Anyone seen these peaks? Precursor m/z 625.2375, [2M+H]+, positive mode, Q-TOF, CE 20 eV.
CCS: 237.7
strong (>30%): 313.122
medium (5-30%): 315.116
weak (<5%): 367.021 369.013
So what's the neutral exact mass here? 312.1144. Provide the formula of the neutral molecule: C14H20N2O4S.
